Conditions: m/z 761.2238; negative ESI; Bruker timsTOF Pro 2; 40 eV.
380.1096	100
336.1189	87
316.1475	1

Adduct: [2M-H]-
Neutral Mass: 381.1159
Formula: C17H20FN3O4S
Groups: carboxylic acid, sulfonamide, benzene ring, pyrazole, aryl fluoride
Smiles: CC(C)Cn1ncc(NS(=O)(=O)c2ccc(C(=O)O)c(F)c2)c1C1CC1
